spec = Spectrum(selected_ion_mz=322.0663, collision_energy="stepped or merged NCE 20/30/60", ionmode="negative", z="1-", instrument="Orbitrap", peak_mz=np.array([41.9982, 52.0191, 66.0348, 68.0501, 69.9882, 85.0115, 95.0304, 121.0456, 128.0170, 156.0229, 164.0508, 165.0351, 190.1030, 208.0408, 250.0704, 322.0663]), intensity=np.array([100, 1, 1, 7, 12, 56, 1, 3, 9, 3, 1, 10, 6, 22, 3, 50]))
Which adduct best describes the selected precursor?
[M-H]-
Monoisotopic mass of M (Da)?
323.0740
Precursor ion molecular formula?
C14H13FN3O3S-
Dominant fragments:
41.9982 CNO-
Annotation, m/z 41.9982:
CNO-
Lost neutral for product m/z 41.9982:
C13H13FN2O2S
Can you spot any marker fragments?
41.9982 = cyanate
Formula:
C14H14FN3O3S
Rings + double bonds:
9
Functional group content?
carboxylic acid, amide, benzene ring, aryl fluoride
Which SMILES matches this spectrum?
n1nc(CC)c(C(=O)NC(CC(=O)O)c2ccc(F)cc2)s1
